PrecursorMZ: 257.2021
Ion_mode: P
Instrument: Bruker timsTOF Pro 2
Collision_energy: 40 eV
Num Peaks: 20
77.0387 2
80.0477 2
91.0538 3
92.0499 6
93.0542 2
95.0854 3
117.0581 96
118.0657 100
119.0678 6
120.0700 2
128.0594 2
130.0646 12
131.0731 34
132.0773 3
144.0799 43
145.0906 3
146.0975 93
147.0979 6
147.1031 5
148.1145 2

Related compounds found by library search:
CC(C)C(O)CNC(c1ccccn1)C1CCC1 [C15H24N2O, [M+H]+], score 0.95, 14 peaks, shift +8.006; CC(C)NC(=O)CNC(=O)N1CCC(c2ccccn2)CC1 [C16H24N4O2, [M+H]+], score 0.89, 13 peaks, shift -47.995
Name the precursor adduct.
[M+H-H2O]+
Possible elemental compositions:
C15H31O2P (-2.8 ppm), C17H26N2O (+3.2 ppm), C10H23FN8 (+8.8 ppm); 6 CHNOPSFCl formulas within 10 ppm
What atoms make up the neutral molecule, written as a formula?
C17H26N2O
Fragment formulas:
146.0975 C10H12N+, 144.0799 C10H10N+, 131.0731 C9H9N+, 130.0646 C9H8N+, 118.0657 C8H8N+, 117.0581 C8H7N+, 95.0854 C7H11+, 92.0499 C6H6N+
Which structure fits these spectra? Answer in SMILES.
CC1CCCC1(O)CNC(c1ccccn1)C1CCC1
